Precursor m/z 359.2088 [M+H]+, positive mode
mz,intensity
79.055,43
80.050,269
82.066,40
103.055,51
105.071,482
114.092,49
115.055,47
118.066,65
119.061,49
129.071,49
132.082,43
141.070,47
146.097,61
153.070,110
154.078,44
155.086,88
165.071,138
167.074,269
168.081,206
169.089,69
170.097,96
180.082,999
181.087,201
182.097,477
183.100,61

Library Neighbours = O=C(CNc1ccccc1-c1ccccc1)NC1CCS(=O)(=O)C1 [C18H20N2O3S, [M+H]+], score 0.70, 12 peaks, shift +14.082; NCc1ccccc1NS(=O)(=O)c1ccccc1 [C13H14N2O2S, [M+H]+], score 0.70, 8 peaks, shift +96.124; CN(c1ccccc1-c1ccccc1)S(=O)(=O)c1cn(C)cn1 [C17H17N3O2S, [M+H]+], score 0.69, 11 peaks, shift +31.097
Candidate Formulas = C19H26N4O3 (+2.9 ppm), C12H23FN10O2 (+7.2 ppm), C14H24F2N8O (-7.2 ppm), C24H26N2O (-8.3 ppm); 44 CHNOPSFCl formulas within 10 ppm
Formula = C19H26N4O3
Smiles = COCc1ccccc1CNC(=O)CN1CC(OC)CC1c1ncc[nH]1
Instrument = Bruker timsTOF Pro 2
Collision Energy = 60 eV
Ccs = 188.1
